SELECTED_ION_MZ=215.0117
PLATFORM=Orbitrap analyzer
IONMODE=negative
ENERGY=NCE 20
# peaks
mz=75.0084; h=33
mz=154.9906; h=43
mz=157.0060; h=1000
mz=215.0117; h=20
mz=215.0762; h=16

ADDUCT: [M-H]-
FORMULA: C9H9ClO4
CLASS: Benzenoids > Benzene and substituted derivatives > Phenoxyacetic acid derivatives
NAME: Cloxyfonac
SMILES: c1(Cl)ccc(OCC(=O)O)c(CO)c1
